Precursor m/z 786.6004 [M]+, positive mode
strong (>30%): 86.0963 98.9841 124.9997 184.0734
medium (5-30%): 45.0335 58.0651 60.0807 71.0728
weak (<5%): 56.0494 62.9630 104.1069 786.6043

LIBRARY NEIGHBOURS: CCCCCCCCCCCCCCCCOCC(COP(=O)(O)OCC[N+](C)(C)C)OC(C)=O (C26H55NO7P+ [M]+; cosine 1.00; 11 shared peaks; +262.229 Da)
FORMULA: C44H85NO8P+
FRAGMENTS: 184.0734 C5H15NO4P+, 124.9997 C2H6O4P+, 98.9841 H4O4P+, 86.0963 C5H12N+, 71.0728 C4H9N+
GROUPS: ester; quaternary ammonium; phosphate; long alkyl chain
SMILES: C(CCCCCCC=CCCCCCCCC)C(=O)OCC(COP(=O)(O)OCC[N+](C)(C)C)OC(=O)CCCCCCCC=CCCCCCCCC
INSTRUMENT: Orbitrap ID-X, MSn scans merged into one pseudo-MS2
COLLISION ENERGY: merged NCE 20/30/40/60
